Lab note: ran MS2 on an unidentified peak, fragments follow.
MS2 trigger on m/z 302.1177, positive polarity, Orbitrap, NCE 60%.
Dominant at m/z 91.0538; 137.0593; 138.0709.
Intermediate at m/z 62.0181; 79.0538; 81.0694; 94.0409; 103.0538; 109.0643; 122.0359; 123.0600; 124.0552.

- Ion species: [M+H]+
- Based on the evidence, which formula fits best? C17H16FNO3
- Compound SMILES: COc1cccc2c1OC(C)C(=O)N(c1ccccc1F)C2
